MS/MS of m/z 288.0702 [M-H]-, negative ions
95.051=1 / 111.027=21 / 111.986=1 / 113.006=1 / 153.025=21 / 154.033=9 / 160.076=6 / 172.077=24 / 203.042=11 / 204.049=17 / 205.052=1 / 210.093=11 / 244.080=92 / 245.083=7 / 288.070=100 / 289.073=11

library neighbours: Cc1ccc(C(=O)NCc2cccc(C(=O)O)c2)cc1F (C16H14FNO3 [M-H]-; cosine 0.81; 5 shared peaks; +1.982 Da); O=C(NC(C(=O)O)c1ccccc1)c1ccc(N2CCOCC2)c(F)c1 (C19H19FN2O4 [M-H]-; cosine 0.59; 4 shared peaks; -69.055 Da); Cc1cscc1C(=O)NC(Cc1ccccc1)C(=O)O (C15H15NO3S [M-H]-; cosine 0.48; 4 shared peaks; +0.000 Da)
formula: C15H15NO3S
neutral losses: CO2 (carbon dioxide) to 244.080
groups: carboxylic acid; amide; benzene ring; thiophene
smiles: c1cc(CNC(=O)CCc2cccs2)ccc1C(=O)O
instrument: Bruker timsTOF Pro 2
collision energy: 20 eV
ccs: 175.4
